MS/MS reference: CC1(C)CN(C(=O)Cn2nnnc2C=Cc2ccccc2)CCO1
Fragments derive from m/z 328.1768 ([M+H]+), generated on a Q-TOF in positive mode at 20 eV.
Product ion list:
>30%: 128.1075	156.1024	171.1133	300.1717	328.1777
5-30%: 114.0919	126.0921	142.0871
CCS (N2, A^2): 189.5
